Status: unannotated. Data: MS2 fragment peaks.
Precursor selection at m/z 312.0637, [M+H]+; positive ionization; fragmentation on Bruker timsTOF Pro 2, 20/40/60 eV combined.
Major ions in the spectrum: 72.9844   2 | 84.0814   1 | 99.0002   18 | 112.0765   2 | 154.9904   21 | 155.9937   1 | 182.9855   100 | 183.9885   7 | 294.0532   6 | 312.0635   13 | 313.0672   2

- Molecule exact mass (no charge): 311.0561
- What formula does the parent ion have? C14H15ClNO5+
- Formula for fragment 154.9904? C7H4ClO2+
- Lost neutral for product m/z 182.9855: C6H11NO2
- What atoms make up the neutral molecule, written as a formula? C14H14ClNO5
- What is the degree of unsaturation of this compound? 8
- What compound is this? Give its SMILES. O=C(O)C1CCCN(C(=O)c2cc(Cl)c3c(c2)OCO3)C1
